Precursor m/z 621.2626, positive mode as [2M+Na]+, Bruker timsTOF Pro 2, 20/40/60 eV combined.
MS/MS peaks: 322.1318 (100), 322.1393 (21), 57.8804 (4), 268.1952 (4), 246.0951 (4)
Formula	C15H17N5O2
